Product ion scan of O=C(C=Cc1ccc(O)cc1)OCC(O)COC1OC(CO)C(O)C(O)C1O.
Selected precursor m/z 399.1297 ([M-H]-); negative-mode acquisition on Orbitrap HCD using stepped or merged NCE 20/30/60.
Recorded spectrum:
163.0392 100 (C9H7O3-)
119.0495 60 (C8H7O-)
399.1289 39 (C18H23O10-)
145.0287 31 (C9H5O2-)
117.0339 7 (C8H5O-)
59.0132 5 (C2H3O2-)
71.0132 3 (C3H3O2-)
101.0238 2 (C4H5O3-)
